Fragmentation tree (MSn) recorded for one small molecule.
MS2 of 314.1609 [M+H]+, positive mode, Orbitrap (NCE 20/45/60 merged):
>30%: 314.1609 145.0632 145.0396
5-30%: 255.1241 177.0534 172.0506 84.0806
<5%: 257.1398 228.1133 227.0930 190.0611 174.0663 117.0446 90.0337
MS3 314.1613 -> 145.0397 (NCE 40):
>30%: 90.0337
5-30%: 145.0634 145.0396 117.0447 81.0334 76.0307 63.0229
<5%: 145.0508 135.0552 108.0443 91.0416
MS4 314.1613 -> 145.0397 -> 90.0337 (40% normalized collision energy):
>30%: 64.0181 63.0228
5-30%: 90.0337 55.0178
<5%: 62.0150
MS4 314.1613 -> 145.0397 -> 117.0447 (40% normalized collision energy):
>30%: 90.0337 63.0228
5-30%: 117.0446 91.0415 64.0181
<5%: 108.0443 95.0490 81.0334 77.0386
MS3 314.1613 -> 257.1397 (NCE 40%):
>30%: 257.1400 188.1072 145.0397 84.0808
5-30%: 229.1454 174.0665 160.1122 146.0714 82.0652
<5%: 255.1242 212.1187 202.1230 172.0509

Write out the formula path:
C16H20N5O2+ -(C2H3NO)-> C14H17N4O+
Formula	C16H19N5O2
Smiles	CNC(=O)C1CCCCN1C(=O)c1ccc(-n2cnnc2)cc1
